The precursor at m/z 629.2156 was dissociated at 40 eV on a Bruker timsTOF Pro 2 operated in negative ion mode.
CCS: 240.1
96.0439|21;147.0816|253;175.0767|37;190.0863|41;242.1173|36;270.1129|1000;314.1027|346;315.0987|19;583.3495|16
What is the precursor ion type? [2M-H]-. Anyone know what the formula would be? C17H17NO5. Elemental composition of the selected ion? C34H33N2O10-. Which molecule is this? 5-{[(5,6-dimethyl-2,3-dihydro-1-benzofuran-2-yl)formamido]methyl}furan-2-carboxylic acid. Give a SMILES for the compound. Cc1cc2c(cc1C)OC(C(=O)NCc1ccc(C(=O)O)o1)C2.
